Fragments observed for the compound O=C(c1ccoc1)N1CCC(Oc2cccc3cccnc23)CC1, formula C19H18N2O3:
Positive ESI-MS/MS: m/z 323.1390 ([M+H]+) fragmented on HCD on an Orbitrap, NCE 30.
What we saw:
95.0124 / 0.66; 110.0600 / 0.03; 124.0389 / 0.11; 146.0598 / 0.11; 178.0863 / 1.00; 323.1398 / 0.14
